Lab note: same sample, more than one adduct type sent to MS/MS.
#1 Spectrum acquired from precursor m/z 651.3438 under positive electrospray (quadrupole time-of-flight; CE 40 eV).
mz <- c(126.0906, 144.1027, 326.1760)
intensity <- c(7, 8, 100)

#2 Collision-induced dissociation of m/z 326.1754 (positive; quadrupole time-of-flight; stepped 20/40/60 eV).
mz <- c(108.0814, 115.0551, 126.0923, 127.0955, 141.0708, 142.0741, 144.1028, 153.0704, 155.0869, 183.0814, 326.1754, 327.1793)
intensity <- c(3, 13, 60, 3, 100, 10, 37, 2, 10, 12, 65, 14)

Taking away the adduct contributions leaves 325.1683 from 651.3438 as [2M+H]+; 325.1681 from 326.1754 as [M+H]+.
Assigned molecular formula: C20H23NO3
Interpreted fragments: from the [2M+H]+ precursor, 326.1760 C20H24NO3+; 144.1027 C7H14NO2+; 126.0906 C7H12NO+
Assigned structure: C1(CC(=O)O)CCCN(C(=O)CCc2cccc3ccccc23)C1
Chemical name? 2-{1-[3-(naphthalen-1-yl)propanoyl]piperidin-3-yl}acetic acid
